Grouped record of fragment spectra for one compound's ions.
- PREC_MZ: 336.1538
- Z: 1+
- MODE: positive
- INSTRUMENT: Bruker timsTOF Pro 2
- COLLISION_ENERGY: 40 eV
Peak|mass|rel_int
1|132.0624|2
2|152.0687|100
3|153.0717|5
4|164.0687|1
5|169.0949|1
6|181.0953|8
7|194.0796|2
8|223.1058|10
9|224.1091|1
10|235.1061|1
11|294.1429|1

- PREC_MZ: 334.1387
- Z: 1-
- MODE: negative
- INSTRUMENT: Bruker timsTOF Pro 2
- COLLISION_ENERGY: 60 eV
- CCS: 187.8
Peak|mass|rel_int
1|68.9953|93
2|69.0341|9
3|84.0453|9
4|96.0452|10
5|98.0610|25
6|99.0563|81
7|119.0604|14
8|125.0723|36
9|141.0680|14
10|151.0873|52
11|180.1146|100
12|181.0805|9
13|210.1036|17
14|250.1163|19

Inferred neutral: 335.1465 from 336.1538 as [M+H]+, 335.1460 from 334.1387 as [M-H]-
Formula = C14H20F3N3O3
Fragments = from the [M-H]- precursor, 180.1146 C9H14N3O-; 151.0873 C8H11N2O-; 125.0723 C6H9N2O-; 99.0563 C4H7N2O-; 68.9953 CF3-
Smiles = CC(=O)N1CC(C(=O)NC2CCC(C(F)(F)F)N(C(C)=O)C2)C1
